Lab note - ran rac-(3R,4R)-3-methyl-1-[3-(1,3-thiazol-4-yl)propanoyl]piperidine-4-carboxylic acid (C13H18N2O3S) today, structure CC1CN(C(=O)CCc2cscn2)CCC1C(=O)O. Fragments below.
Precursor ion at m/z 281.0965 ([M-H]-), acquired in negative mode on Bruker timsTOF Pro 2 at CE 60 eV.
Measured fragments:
142.0866:163
126.0007:139
112.0228:511
111.0146:586
110.0070:847
96.9992:333
83.9922:262
82.9961:999
